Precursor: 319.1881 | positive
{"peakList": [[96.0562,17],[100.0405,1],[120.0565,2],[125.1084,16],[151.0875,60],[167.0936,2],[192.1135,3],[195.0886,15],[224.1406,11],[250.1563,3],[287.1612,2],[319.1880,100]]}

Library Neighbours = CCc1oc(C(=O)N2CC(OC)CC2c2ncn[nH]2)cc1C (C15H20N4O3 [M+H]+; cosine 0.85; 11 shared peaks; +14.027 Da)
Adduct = [M+H]+
Formula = C15H22N6O2
Precursor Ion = C15H23N6O2+
Smiles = COC1CC(c2ncn[nH]2)N(C(=O)c2cc(C(C)C)nn2C)C1
Name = 5-[(2S,4R)-4-methoxy-1-[1-methyl-3-(propan-2-yl)-1H-pyrazole-5-carbonyl]pyrrolidin-2-yl]-1H-1,2,4-triazole
Instrument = Bruker timsTOF Pro 2
Collision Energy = 20 eV
Ccs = 176.0
